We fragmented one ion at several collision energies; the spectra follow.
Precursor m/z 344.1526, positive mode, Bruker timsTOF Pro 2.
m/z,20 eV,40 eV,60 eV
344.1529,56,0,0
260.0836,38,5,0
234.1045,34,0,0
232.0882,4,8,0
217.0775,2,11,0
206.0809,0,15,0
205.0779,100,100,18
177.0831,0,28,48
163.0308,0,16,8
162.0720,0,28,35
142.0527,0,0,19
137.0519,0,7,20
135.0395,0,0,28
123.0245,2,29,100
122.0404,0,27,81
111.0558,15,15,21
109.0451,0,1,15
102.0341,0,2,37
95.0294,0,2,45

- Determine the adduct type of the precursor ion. [M+H]+
- What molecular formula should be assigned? C17H18FN5O2
- Name: N-(3-cyanopropyl)-3-[5-(2-fluorophenyl)-1,3,4-oxadiazol-2-yl]-3-methylazetidine-1-carboxamide
- Enter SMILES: c1(F)ccccc1-c1nnc(C2(C)CN(C(=O)NCCCC#N)C2)o1
